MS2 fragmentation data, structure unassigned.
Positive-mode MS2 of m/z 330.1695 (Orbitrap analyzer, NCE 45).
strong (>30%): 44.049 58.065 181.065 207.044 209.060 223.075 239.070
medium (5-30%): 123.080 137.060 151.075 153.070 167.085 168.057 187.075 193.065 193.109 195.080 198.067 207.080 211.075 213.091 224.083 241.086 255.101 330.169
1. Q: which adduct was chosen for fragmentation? [M+H]+
2. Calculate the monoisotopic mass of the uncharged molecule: 329.1627
3. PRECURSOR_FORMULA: C19H24NO4+
4. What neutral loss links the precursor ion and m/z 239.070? C4H13NO
5. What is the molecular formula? C19H23NO4
6. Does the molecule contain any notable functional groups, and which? ketone, phenol, methoxy, tertiary amine, benzene ring, piperidine
7. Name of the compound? Sinomenine
8. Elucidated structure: COC1=CC2C3Cc4ccc(OC)c(O)c4C2(CCN3C)CC1=O
